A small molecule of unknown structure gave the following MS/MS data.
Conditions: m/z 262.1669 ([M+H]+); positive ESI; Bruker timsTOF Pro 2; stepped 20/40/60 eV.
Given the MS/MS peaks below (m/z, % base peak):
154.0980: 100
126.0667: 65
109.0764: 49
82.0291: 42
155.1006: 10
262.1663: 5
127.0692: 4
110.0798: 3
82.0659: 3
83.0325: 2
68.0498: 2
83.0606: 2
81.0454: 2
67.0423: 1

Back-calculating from [M+H]+, 262.1669 - 1.0073 yields a neutral mass of 261.1596 Da.
Even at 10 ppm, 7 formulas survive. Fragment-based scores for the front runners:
C10H20FN5O2 -1.8 ppm, 92%
C13H19N5O +2.5 ppm, 92%
C11H24N3O2P -3.8 ppm, 92%
C12H24ClN3O -4.5 ppm, 2%
Equal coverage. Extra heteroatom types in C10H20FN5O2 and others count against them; C13H19N5O stands (+2.5 ppm, RDBE 7).
Product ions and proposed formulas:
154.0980 C7H12N3O+, loss of C6H8N2
126.0667 C5H8N3O+, loss of C8H12N2
109.0764 C6H9N2+, loss of C7H11N3O
Fragment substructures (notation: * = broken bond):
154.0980 *N(C)c1cc(OCC)ncn1
126.0667 *Oc1cc(N(*)C)ncn1
109.0764 *C(C)c1cnn(C)c1
Hence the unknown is CCOc1cc(N(C)C(C)c2cnn(C)c2)ncn1, corresponding to C13H19N5O.
A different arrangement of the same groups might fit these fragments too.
